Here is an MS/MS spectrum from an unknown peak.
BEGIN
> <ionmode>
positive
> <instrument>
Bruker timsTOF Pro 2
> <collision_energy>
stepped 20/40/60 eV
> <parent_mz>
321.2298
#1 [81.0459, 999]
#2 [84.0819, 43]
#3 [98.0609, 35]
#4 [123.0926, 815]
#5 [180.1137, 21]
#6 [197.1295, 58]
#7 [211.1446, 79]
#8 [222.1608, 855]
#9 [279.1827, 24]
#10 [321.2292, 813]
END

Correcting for [M+H]+, the parent compound comes out at 321.2298 - 1.0073 = 320.2225 Da.
Neutral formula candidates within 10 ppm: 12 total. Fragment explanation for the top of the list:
C15H33N2O3P -1.1 ppm, 67%
C10H28N10S +1.9 ppm, 70%
C17H28N4O2 +4.1 ppm, 100%
C10H25FN10O +8.9 ppm, 99%
Equal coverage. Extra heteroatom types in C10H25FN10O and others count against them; C17H28N4O2 stands (+4.1 ppm, RDBE 6).
The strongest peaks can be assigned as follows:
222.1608 C12H20N3O+, loss of C5H9NO
211.1446 C11H19N2O2+, loss of C6H10N2
197.1295 C10H17N2O2+, loss of C7H12N2
123.0926 C7H11N2+, loss of C10H18N2O2
98.0609 C5H8NO+, loss of C12H21N3O
84.0819 C5H10N+, loss of C12H19N3O2
81.0459 C4H5N2+, loss of C13H24N2O2
Bond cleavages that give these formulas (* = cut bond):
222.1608 *C1CC(OC)CN1Cc1ccnn1C(C)C
211.1446 *CN1CC(OC)CC1C(=O)N1CCCC1
197.1295 *N1CC(OC)CC1C(=O)N1CCCC1
123.0926 *Cc1ccnn1C(C)C
Identified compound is 5-{[(2S,4S)-4-methoxy-2-(pyrrolidine-1-carbonyl)pyrrolidin-1-yl]methyl}-1-(propan-2-yl)-1H-pyrazole; C17H28N4O2; c1cc(CN2CC(OC)CC2C(=O)N2CCCC2)n(C(C)C)n1
